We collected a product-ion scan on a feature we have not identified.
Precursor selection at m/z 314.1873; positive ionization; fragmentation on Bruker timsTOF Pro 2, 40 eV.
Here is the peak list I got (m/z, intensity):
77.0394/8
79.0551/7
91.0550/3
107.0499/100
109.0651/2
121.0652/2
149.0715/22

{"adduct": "[M+H]+", "formula": "C18H23N3O2", "groups": "amide, benzene ring, pyrazole", "name": "5-cyclopropyl-1-methyl-N-{[2-(propan-2-yloxy)phenyl]methyl}-1H-pyrazole-3-carboxamide", "smiles": "CC(C)Oc1ccccc1CNC(=O)c1cc(C2CC2)n(C)n1"}
